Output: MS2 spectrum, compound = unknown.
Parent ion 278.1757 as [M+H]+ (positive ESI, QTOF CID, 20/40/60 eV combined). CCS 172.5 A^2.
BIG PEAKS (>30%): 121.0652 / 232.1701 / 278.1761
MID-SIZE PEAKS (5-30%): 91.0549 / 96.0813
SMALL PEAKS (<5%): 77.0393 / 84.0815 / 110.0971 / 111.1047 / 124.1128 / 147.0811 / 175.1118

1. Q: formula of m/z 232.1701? C15H22NO+
2. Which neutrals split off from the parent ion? CH2O2 (formic acid (or H2O + CO)) to 232.1701
3. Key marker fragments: 121.0652 = methoxybenzyl, 91.0549 = benzyl/tropylium, 84.0815 = tetrahydropyridinium (piperidine type), 77.0393 = phenyl
4. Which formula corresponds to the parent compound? C16H23NO3
5. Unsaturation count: 6
6. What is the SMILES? O(C)c1ccc(CC2CCN(C(C)C(=O)O)CC2)cc1
